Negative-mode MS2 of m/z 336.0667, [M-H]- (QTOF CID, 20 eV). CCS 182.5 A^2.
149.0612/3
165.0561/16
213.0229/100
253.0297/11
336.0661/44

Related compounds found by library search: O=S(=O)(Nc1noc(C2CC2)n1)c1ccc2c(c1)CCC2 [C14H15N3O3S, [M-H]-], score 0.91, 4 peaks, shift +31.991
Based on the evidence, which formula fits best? C14H15N3O5S
Annotate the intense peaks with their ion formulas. 213.0229 C9H9O4S-
Suggested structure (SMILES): CCOC(=O)c1ccc(S(=O)(=O)Nc2noc(C3CC3)n2)cc1
